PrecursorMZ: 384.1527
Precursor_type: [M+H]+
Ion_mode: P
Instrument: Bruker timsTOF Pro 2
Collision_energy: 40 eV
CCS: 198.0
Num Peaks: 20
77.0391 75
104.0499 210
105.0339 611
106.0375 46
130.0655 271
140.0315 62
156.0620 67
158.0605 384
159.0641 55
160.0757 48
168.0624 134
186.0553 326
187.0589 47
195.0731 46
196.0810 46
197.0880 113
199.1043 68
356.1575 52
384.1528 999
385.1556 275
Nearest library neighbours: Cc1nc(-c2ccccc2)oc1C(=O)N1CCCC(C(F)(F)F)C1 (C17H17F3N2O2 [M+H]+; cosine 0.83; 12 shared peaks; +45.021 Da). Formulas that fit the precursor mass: C21H19F2N3O2 (+2.3 ppm), C13H23F6N3OS (-3.1 ppm), C11H25F3N3O6P (+5.5 ppm), C18H23F2N3O2S (-6.5 ppm); 102 CHNOPSFCl formulas within 10 ppm. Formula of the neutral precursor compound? C21H19F2N3O2. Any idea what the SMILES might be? c1(N2CCN(C(=O)c3oc(-c4ccccc4)nc3C)CC2)cc(F)ccc1F.
